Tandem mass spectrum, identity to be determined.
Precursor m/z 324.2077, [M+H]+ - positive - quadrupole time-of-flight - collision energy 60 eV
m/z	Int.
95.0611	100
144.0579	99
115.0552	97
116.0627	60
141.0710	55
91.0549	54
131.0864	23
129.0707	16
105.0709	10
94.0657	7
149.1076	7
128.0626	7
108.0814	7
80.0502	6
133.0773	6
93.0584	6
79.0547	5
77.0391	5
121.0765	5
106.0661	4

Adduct [M+H]+ -> M = 324.2077 - 1.0073 = 323.2004 Da
Elemental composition C20H25N3O (+2.0 ppm, RDBE 10), picked from 16 formulas within 10 ppm.
With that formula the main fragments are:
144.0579 C8H6N3+, loss of C12H20O
141.0710 C11H9+, loss of C9H17N3O
131.0864 C10H11+, loss of C10H15N3O
129.0707 C10H9+, loss of C10H17N3O
116.0627 C9H8+, loss of C11H18N3O
115.0552 C9H7+, loss of C11H19N3O
105.0709 C8H9+, loss of C12H17N3O
95.0611 C5H7N2+, loss of C15H19NO
91.0549 C7H7+, loss of C13H19N3O; benzyl/tropylium
These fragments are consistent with 1-methyl-4-({1-[2-(2-methylphenyl)cyclopropanecarbonyl]pyrrolidin-3-yl}methyl)-1H-pyrazole, C20H25N3O (Cc1ccccc1C1CC1C(=O)N1CCC(Cc2cnn(C)c2)C1).
